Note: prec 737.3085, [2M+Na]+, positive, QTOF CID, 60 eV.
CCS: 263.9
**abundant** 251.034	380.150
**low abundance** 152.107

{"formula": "C18H20FN5O2", "precursor_ion": "C36H40F2N10NaO4+", "smiles": "N#Cc1c(F)cccc1-n1ccc(NC(=O)N2CCC(CCO)CC2)n1", "name": "N-[1-(2-cyano-3-fluorophenyl)-1H-pyrazol-3-yl]-4-(2-hydroxyethyl)piperidine-1-carboxamide"}
